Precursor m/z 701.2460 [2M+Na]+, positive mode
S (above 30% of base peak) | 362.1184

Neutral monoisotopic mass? 339.1282
Give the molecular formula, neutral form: C17H19F2NO4
Instrument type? Bruker timsTOF Pro 2
Collision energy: 40 eV
CCS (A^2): 246.1
